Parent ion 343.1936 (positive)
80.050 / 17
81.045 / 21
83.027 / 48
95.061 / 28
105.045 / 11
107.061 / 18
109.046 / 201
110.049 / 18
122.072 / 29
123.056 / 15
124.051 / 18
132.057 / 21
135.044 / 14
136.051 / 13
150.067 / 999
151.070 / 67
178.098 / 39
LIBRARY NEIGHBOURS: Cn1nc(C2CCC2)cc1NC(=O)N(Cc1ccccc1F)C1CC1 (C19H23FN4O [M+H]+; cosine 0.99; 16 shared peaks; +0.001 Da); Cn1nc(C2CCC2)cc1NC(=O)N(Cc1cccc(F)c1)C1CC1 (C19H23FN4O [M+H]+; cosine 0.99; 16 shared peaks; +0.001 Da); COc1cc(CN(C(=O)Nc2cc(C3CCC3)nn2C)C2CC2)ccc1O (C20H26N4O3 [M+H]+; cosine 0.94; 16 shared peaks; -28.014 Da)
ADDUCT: [M+H]+
FORMULA: C19H23FN4O
FRAGMENTS: 178.098 C9H12N3O+; 150.067 C7H8N3O+; 109.046 C7H6F+
SMILES: Cn1nc(C2CCC2)cc1NC(=O)N(Cc1ccc(F)cc1)C1CC1
INSTRUMENT: Bruker timsTOF Pro 2
COLLISION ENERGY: 60 eV
CCS: 189.6
